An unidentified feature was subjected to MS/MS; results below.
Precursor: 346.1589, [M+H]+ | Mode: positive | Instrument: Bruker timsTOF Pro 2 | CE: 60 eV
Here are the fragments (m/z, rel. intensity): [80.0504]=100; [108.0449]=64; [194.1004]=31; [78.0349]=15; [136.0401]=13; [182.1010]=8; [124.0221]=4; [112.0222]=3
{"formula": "C18H23N3O2S", "smiles": "O=C(Cn1ccccc1=O)NCCc1nc(C2CCCCC2)cs1", "name": "N-[2-(4-cyclohexyl-1,3-thiazol-2-yl)ethyl]-2-(2-oxo-1,2-dihydropyridin-1-yl)acetamide"}
